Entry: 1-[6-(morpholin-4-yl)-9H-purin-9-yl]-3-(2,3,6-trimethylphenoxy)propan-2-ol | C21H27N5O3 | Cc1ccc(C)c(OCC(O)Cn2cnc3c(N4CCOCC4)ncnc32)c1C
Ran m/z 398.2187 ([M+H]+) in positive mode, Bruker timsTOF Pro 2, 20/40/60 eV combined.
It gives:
398.221 1000 <C21H28N5O3+>, 262.131 93 <C12H16N5O2+>, 246.136 238 <C12H16N5O+>, 219.112 393
218.104 282 <C10H12N5O+>, 206.105 50 <C9H12N5O+>, 174.078 112 <C8H8N5+>, 162.081 47
Ion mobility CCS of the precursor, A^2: 200.9
